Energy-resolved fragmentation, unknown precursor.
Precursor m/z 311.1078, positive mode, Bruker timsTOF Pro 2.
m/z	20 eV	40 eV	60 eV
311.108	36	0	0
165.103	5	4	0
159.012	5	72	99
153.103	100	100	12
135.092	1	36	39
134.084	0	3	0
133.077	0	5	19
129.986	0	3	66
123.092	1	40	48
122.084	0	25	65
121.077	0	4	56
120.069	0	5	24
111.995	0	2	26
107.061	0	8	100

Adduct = [M+H]+
Formula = C14H16ClFN4O
Smiles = Cn1ccnc1C1OCCC1CNc1ncc(Cl)cc1F
